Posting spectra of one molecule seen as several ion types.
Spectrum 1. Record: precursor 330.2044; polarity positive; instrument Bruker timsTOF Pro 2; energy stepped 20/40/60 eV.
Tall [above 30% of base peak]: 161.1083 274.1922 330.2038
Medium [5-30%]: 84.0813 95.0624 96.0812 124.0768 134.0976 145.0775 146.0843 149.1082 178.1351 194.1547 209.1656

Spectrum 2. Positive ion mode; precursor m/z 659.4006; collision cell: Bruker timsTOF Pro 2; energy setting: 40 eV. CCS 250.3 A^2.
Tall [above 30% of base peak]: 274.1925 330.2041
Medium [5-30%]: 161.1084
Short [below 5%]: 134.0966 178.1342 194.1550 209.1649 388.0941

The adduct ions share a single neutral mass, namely 329.1971 from 330.2044 as [M+H]+; 329.1967 from 659.4006 as [2M+H]+.
- Molecular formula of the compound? C16H23N7O
- Peak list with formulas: from the [M+H]+ precursor, 194.1547 C12H20NO+, 161.1083 C10H13N2+, 146.0843 C9H10N2+, 134.0976 C9H12N+, 96.0812 C6H10N+
- Library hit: 2-cyclobutyl-N-[(5-methyl-1-{[1,2,3,4]tetrazolo[1,5-b]pyridazin-6-yl}pyrrolidin-3-yl)methyl]acetamide
- What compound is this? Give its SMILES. CC1CC(CNC(=O)CC2CCC2)CN1c1ccc2nnnn2n1
